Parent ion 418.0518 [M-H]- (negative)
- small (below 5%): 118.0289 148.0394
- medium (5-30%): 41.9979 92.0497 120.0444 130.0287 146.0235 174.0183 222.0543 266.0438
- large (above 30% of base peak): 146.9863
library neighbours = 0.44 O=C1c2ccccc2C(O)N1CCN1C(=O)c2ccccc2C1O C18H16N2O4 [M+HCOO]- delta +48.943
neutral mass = 419.0592
formula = C18H11F6NO4
fragments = 41.9979 CNO-
smiles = O=C(Nc1ccc2c(c1)COC2=O)c1ccc(OC(F)(F)C(F)C(F)(F)F)cc1
instrument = Orbitrap ID-X
collision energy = NCE 60%
